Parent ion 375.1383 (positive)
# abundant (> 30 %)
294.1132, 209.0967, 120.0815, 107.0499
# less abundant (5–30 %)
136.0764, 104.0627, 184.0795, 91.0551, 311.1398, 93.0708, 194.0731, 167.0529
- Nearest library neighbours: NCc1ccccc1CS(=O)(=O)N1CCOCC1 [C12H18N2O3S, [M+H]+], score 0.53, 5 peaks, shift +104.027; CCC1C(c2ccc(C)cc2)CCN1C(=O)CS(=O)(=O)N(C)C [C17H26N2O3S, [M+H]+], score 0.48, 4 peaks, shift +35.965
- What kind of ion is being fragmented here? [M+H]+
- What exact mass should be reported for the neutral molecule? 374.1300
- Candidate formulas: C19H22N2O4S (+2.7 ppm), C17H24F2N2OS2 (+3.2 ppm), C18H24ClFO5 (+3.7 ppm), C17H24FO6P (+4.2 ppm), C15H28ClFO5S (-5.3 ppm); 113 CHNOPSFCl formulas within 10 ppm
- Based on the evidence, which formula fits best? C19H22N2O4S
- Loss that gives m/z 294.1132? CH7NOS
- Detected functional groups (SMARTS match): amide; phenol; benzene ring
- Translate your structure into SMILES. CS(=O)Cc1ccc(CNC(=O)CNC(=O)Cc2ccc(O)cc2)cc1
- Instrument: Bruker timsTOF Pro 2
- Which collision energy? 20/40/60 eV combined
- CCS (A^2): 185.4
